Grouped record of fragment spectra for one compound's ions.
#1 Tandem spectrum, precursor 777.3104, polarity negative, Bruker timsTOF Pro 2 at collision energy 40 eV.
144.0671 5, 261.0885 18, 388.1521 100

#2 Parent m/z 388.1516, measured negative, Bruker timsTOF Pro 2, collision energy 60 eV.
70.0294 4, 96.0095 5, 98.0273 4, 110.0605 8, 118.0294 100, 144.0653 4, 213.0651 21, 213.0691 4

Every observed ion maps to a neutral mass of 389.1588 from 777.3104 as [2M-H]-, 389.1589 from 388.1516 as [M-H]-.
Deduce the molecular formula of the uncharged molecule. C19H23N3O6. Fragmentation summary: from the [M-H]- precursor, 213.0651 C12H9N2O2-, 144.0653 C6H10NO3-, 110.0605 C6H8NO-, 96.0095 C4H2NO2-, 70.0294 C3H4NO-. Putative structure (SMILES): CCOc1ccc(-c2noc(CCC(=O)N3CCOC(CC(=O)O)C3)n2)cc1. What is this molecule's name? 2-(4-{3-[3-(4-ethoxyphenyl)-1,2,4-oxadiazol-5-yl]propanoyl}morpholin-2-yl)acetic acid.
